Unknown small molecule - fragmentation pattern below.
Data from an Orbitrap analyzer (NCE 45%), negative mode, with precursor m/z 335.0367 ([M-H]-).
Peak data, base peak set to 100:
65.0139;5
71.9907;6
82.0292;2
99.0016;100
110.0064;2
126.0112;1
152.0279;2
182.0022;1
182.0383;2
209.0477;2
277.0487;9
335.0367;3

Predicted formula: C14H13ClN4O2S
Canonical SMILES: c1ccc(Cl)cc1N1CCN(CC(=O)Nc2nccs2)C1=O
